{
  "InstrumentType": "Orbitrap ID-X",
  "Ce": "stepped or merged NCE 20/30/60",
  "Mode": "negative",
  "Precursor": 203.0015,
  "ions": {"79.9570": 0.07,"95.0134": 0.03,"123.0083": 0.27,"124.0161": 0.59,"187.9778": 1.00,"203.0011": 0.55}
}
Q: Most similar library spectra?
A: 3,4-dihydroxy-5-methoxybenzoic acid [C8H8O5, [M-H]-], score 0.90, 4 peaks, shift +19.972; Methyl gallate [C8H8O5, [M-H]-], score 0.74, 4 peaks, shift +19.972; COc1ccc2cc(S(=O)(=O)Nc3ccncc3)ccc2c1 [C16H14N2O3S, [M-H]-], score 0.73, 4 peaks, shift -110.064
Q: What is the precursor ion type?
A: [M-H]-
Q: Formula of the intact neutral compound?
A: C7H8O5S
Q: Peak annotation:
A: 187.9778 C6H4O5S-, 79.9570 O3S-
Q: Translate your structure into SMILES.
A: COc1cc(S(=O)(=O)O)ccc1O
Q: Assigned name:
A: 4-hydroxy-3-methoxybenzenesulfonic acid
